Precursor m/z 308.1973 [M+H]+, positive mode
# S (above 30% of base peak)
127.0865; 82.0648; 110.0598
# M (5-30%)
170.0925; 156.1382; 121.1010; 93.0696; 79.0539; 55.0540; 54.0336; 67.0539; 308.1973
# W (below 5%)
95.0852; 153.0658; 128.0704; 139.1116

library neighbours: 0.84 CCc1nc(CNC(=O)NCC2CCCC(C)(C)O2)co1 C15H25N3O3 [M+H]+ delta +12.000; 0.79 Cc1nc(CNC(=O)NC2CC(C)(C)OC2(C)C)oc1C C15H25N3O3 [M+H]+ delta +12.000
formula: C16H25N3O3
precursor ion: C16H26N3O3+
fragments: 170.0925 C7H12N3O2+, 156.1382 C9H18NO+, 127.0865 C6H11N2O+, 110.0598 C6H8NO+, 82.0648 C5H8N+
name: 3-[(2-ethyl-1,3-oxazol-4-yl)methyl]-1-{1-oxaspiro[4.5]decan-4-yl}urea
smiles: CCc1nc(CNC(=O)NC2CCOC23CCCCC3)co1
instrument: Orbitrap ID-X
collision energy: stepped or merged NCE 20/30/60
